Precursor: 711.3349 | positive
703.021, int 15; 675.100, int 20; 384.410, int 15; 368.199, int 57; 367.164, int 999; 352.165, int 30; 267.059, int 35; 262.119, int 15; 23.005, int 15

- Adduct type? [2M+Na]+
- Formula: C19H24N2O4
- Calculated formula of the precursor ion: C38H48N4NaO8+
- Which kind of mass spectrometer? Bruker timsTOF Pro 2
- CE: 40 eV
- Collision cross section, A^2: 239.2
